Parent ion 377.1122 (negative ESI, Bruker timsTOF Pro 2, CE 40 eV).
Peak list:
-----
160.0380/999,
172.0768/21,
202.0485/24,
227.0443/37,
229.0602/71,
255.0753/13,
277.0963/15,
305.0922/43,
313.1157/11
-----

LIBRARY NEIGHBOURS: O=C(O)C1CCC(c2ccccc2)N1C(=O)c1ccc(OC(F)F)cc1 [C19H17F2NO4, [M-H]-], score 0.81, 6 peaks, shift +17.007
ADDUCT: [M-H]-
FORMULA: C19H17F3N2O3
FRAGMENTS: 229.0602 C10H8F3N2O-, 227.0443 C10H6F3N2O-, 160.0380 C7H5F3N-
SMILES: Cc1nc(C(F)(F)F)ccc1C(=O)N1C(C(=O)O)CCC1c1ccccc1
